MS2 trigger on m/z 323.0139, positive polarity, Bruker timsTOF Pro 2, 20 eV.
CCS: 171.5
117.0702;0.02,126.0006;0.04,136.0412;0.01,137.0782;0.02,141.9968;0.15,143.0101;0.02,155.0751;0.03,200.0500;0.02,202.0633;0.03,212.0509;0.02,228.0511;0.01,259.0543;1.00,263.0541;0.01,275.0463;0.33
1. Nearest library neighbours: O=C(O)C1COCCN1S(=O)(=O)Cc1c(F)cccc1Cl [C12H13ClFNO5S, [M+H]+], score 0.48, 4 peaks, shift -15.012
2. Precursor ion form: [M+H-NH3]+
3. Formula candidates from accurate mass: C9H14F4NO4PS (+4.3 ppm), C13H13N3O4S2 (-4.6 ppm), C15H15Cl2N3S (-9.4 ppm); 105 CHNOPSFCl formulas within 10 ppm
4. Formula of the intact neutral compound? C13H13N3O4S2
5. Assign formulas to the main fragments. 259.0543 C13H11N2O2S+, 141.9968 C5H4NO2S+, 126.0006 C5H4NOS+
6. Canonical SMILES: c1sc([N+](=O)[O-])cc1CN1CCc2cc(S(N)(=O)=O)ccc21
7. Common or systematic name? 1-[(5-nitrothiophen-3-yl)methyl]-2,3-dihydro-1H-indole-5-sulfonamide
